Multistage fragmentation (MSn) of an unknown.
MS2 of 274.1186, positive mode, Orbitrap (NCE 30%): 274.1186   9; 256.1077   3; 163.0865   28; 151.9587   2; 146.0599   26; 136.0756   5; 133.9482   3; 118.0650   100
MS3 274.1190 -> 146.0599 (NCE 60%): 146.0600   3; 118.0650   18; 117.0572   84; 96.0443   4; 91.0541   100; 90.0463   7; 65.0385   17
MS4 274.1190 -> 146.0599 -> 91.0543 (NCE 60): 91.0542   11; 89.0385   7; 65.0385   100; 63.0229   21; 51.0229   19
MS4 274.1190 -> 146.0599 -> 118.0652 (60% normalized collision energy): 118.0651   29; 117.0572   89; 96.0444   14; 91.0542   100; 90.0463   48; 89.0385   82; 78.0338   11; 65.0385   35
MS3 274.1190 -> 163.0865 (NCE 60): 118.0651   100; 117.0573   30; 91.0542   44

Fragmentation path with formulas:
C14H16N3O3+ -(C5H8N2O2)-> C9H8NO+ -(C2HNO)-> C7H7+
C14H16N3O3+ -(C5H8N2O2)-> C9H8NO+ -(CO)-> C8H8N+
C14H16N3O3+ -(C5H5NO2)-> C9H11N2O+
Which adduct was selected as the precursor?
[M+H]+
Based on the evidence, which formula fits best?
C14H15N3O3
Proposed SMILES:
O=C1CCC(NC(=O)C2CCc3cccnc32)C(=O)N1
